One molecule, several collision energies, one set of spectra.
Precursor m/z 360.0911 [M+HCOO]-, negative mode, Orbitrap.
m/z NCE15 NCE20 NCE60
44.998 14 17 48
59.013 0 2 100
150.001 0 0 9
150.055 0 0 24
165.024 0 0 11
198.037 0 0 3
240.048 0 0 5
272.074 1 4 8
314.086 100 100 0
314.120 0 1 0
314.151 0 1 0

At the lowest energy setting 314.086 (C17H16NO3S-) is the base peak; at the highest, 59.013 (C2H3O2-) is.
- Peak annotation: 314.086 C17H16NO3S-; 165.024 C8H7NOS-; 59.013 C2H3O2-; 44.998 CHO2-
- Chemical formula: C17H17NO3S
- SMILES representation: CC(=O)Nc1ccc(Sc2ccccc2COC(C)=O)cc1
